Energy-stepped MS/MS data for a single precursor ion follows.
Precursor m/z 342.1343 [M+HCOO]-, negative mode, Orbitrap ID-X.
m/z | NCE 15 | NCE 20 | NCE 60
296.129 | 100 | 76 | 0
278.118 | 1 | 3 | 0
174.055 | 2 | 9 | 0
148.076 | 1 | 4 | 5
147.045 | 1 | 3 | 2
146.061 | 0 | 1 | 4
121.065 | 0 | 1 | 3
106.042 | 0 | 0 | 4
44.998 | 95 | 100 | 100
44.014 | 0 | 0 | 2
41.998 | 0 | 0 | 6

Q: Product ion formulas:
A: 296.129 C18H18NO3-
Q: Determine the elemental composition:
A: C18H19NO3
Q: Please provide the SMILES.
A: COc1cccc(CC(=O)NC2c3ccccc3CC2O)c1
